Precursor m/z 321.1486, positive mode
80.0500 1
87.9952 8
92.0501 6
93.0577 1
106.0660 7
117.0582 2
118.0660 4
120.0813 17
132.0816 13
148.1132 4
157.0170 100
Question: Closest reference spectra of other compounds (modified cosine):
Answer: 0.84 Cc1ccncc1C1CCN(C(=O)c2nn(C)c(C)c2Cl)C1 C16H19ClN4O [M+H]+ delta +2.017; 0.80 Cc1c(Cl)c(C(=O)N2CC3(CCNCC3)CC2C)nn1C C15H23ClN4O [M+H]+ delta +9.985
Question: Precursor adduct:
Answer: [M+H]+
Question: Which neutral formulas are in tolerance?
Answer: C16H21ClN4O (+2.9 ppm), C16H20F4O2 (+4.3 ppm), C11H21ClF4N4 (+7.0 ppm); 44 CHNOPSFCl formulas within 10 ppm
Question: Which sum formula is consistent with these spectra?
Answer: C16H21ClN4O
Question: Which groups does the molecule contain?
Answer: amide; pyridine; pyrazole; aryl chloride
Question: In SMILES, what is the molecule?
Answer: c1ccc(C(CNC(=O)c2nn(C)c(C)c2Cl)C(C)C)cn1
Question: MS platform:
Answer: Bruker timsTOF Pro 2
Question: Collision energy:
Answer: 60 eV
Question: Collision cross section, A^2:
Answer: 176.8
